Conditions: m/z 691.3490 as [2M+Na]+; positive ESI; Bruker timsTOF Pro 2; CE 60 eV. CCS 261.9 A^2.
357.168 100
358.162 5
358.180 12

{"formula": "C20H22N4O", "fragments": "357.168 C20H22N4NaO+"}
